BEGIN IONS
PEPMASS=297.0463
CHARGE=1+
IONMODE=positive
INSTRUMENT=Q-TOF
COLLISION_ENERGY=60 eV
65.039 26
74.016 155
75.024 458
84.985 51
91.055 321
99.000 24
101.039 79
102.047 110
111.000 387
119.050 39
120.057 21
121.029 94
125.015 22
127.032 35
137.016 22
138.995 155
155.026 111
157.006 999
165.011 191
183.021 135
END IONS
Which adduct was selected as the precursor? [M+H]+
Q: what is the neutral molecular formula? C13H13ClN2O2S
Please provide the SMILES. C(NCc1cc(Cl)c2c(c1)OCCO2)c1cncs1
